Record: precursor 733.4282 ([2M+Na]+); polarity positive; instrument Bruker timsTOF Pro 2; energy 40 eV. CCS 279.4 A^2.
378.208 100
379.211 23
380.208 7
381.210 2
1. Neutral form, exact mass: 355.2181
2. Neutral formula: C19H33NO3S
3. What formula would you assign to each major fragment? 378.208 C19H33NNaO3S+
4. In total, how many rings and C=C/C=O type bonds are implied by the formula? 4
